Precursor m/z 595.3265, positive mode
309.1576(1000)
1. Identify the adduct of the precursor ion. [2M+Na]+
2. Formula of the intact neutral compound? C17H22N2O2
3. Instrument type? Bruker timsTOF Pro 2
4. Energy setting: 20 eV
5. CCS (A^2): 247.0
